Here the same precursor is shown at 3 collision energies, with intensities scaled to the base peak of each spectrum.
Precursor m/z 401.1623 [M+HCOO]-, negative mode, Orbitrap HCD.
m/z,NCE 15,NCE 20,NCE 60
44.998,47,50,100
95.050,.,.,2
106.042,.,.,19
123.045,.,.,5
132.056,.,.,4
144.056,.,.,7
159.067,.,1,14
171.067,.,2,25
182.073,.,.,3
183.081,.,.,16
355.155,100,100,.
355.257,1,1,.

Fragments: 355.155 C22H19N4O-; 183.081 C13H11O-; 171.067 C9H7N4-; 159.067 C8H7N4-
Formula: C22H20N4O
Class: Benzenoids > Benzene and substituted derivatives > Diphenylethers
Smiles: Nc1ccc2ncnc(NCCc3ccc(Oc4ccccc4)cc3)c2c1
